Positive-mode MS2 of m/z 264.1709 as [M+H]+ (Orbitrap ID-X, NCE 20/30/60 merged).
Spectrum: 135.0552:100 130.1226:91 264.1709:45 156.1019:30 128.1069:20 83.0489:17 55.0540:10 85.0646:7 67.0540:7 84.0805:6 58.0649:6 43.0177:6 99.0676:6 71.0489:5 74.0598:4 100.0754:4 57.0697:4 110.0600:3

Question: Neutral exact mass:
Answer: 263.1634
Question: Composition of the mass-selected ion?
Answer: C14H22N3O2+
Question: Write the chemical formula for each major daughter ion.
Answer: 156.1019 C8H14NO2+, 135.0552 C7H7N2O+, 130.1226 C7H16NO+, 128.1069 C7H14NO+, 83.0489 C5H7O+
Question: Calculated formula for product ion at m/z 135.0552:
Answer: C7H7N2O+
Question: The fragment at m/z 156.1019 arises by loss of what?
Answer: C6H8N2
Question: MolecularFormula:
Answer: C14H21N3O2
Question: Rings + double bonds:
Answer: 6
Question: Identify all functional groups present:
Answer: urea, pyridine
Question: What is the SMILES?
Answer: CCN(CC1CCCO1)C(=O)Nc1ccncc1C
